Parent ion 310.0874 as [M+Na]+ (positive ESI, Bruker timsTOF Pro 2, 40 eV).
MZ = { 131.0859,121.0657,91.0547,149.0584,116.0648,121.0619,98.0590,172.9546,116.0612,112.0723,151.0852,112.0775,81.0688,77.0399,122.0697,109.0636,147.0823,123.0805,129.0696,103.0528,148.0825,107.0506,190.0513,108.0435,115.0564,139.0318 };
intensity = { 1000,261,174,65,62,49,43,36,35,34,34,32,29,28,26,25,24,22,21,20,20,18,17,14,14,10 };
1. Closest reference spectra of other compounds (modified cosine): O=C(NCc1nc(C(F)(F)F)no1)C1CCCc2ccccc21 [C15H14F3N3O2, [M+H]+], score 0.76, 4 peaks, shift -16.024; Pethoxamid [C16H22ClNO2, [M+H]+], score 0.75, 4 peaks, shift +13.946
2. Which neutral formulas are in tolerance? C16H17NO2S (+0.6 ppm), C11H20F3NS2 (-2.6 ppm), C7H18ClN5O5 (-5.1 ppm); 33 CHNOPSFCl formulas within 10 ppm
3. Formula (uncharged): C16H17NO2S
4. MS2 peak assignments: 131.0859 C10H11+, 116.0612 C9H8+, 91.0547 C7H7+
5. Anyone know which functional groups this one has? sulfonamide; benzene ring
6. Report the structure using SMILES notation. Cc1ccc2c(c1)CCC2NS(=O)(=O)c1ccccc1
7. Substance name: N-(5-methyl-2,3-dihydro-1H-inden-1-yl)benzenesulfonamide
